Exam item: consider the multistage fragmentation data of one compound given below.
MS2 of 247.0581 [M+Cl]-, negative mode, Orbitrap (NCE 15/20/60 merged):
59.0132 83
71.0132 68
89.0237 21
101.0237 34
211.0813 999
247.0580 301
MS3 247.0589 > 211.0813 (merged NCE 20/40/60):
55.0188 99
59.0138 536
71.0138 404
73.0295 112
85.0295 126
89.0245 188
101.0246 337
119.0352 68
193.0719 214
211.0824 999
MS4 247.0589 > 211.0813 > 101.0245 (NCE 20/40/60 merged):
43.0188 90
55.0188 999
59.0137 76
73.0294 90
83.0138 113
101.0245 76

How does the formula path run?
C7H16ClO7- -(ClH)-> C7H15O7- -(C3H10O4)-> C4H5O3-
Elemental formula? C7H16O7
Natural-product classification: Carbohydrates / Saccharides / Monosaccharides
Can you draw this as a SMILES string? OCC(O)C(O)C(O)C(O)C(O)CO
Q: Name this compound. Perseitol
Reported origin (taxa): Scurrula fusca
